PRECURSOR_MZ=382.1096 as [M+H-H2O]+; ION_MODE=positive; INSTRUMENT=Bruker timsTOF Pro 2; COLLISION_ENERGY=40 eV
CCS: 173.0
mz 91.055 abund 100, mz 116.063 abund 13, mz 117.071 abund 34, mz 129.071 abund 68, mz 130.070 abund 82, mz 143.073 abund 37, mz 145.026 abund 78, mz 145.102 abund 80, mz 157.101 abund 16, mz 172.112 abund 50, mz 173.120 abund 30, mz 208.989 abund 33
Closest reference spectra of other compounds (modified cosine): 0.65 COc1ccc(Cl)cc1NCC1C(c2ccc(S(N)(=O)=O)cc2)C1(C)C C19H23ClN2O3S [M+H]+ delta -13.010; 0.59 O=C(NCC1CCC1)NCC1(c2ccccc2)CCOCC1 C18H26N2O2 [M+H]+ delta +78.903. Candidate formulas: C10H21ClF3N5O6 (-0.9 ppm), C19H20F3NO3S (+3.2 ppm), C11H16F3N7O6 (+3.7 ppm), C15H27Cl2N3O3S (-5.3 ppm); 162 CHNOPSFCl formulas within 10 ppm. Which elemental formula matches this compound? C19H20F3NO3S. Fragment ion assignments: 172.112 C12H14N+, 145.026 C7H4F3+, 91.055 C7H7+. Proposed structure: O=S(=O)(c1ccccc1C(F)(F)F)N(Cc1ccccc1)C(CO)C1CC1.
